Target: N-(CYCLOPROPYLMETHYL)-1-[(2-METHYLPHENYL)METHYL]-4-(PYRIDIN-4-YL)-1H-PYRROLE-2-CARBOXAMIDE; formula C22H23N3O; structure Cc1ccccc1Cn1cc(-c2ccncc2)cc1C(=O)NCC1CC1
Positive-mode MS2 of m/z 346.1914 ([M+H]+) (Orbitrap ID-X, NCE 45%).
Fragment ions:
strong (>30%): 105.0696 171.0552 249.1385
medium (5-30%): 157.0758 275.1180 346.1911
weak (<5%): 144.0680 170.0711 212.0819 242.1290
